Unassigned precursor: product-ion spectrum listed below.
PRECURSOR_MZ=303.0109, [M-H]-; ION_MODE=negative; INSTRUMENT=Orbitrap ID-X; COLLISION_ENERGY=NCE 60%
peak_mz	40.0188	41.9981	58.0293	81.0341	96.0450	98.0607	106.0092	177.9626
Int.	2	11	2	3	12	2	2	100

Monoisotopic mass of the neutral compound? 304.0182. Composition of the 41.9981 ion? CNO-. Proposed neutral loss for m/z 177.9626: C6H7NO2. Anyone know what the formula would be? C12H11Cl2FN2O2. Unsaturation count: 7. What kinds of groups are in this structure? amide; lactam; benzene ring; aryl fluoride; aryl chloride. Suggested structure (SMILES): O=C1CCCC(C(=O)Nc2cc(Cl)c(F)c(Cl)c2)N1.
